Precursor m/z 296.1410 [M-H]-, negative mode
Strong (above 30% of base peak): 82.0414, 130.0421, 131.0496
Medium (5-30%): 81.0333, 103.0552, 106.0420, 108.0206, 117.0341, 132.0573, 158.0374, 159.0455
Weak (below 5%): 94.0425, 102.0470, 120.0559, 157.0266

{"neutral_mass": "297.1477", "candidate_formulas": "C17H19N3O2 (+1.8 ppm), C12H19F4N3O (+6.2 ppm), C9H24ClN7S (-6.6 ppm), C14H23N3O2S (-9.5 ppm); 22 CHNOPSFCl formulas within 10 ppm", "formula": "C17H19N3O2", "groups": "amide; methoxy; benzene ring; pyrazole", "smiles": "COc1cccc(C2CC2C(=O)Nc2ccnn2C2CC2)c1", "instrument": "Bruker timsTOF Pro 2", "collision_energy": "60 eV", "ccs": "181.8"}
